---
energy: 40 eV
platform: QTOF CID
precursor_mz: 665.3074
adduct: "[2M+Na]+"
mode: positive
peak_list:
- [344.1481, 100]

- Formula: C18H19N5O
- Formula, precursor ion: C36H38N10NaO2+
